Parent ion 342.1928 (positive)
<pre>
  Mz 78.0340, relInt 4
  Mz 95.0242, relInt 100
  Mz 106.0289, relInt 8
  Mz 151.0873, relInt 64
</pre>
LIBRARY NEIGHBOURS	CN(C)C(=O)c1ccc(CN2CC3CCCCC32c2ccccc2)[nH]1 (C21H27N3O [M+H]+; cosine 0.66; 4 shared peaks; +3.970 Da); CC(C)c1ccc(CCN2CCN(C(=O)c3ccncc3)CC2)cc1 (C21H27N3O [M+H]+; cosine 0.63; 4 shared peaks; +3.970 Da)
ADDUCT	[M+H]+
FORMULA	C18H23N5O2
FRAGMENTS	151.0873 C8H11N2O+; 106.0289 C6H4NO+; 95.0242 C4H3N2O+
SMILES	CC(C)Cn1cc(C(=O)N2CCN(C(=O)c3cccnc3)CC2)cn1
INSTRUMENT	Bruker timsTOF Pro 2
COLLISION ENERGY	40 eV
CCS	189.5
